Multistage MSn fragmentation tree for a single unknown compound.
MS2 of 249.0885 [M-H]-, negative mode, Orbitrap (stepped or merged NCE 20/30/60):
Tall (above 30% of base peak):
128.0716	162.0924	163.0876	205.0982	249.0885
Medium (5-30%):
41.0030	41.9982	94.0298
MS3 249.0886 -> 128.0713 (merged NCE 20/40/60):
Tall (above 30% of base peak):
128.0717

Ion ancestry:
C12H13N2O4- -(C6H3NO2)-> C6H10NO2-
Q: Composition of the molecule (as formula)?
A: C12H14N2O4
Q: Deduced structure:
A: O=C(O)C1CCCCN1C(=O)c1ccc(=O)[nH]c1
